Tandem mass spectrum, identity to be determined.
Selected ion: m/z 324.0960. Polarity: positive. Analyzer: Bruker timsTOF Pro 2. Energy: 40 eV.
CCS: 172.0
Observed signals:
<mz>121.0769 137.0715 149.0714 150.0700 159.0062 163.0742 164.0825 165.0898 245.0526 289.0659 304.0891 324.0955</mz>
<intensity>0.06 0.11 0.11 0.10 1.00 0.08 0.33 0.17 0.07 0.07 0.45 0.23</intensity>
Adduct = [M+H]+
Neutral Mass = 323.0882
Precursor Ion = C15H13F3N3O2+
Formula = C15H12F3N3O2
Smiles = Cn1nc2c(cc1=O)CN(C(=O)c1c(F)ccc(F)c1F)CC2
